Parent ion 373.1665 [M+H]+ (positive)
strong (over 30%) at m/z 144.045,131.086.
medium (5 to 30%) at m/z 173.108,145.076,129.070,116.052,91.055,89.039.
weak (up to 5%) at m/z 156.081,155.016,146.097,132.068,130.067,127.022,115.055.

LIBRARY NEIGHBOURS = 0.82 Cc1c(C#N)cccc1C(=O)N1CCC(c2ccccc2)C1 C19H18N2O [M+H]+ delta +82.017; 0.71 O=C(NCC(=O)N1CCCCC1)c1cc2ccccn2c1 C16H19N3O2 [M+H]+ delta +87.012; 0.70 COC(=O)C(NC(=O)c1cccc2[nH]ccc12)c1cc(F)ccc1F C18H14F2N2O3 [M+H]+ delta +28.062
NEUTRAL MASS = 372.1586
CANDIDATE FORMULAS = C15H20N10S (-0.2 ppm), C22H20N4O2 (+1.6 ppm), C16H30F2O3S2 (-3.3 ppm), C14H24N6O4S (+3.4 ppm), C20H30Cl2O2 (-8.2 ppm); 85 CHNOPSFCl formulas within 10 ppm
FORMULA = C22H20N4O2
PRECURSOR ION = C22H21N4O2+
SMILES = O=C(NCc1nc(C2CCCc3ccccc32)no1)c1cc2ccccc2[nH]1
INSTRUMENT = Bruker timsTOF Pro 2
COLLISION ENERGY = 40 eV
CCS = 190.1
